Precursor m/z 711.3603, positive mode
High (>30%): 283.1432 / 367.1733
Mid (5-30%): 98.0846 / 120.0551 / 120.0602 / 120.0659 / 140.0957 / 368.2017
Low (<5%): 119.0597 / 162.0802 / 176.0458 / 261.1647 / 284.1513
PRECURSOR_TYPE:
[2M+Na]+
What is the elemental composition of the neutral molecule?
C18H24N4O3
Suggested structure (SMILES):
N1(C)CCN(C(=O)COc2c(C)cccc2C)CC1c1nc(C)no1
MS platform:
Bruker timsTOF Pro 2
Energy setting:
60 eV
CCS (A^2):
267.5
